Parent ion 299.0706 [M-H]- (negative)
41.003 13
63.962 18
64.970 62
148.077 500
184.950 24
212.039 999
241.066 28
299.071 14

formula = C12H16N2O5S
rdbe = 6
smiles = CC(=O)Nc1ccc(C)c(S(=O)(=O)N(C)CC(=O)O)c1
instrument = Orbitrap ID-X
collision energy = 30% (normalized)
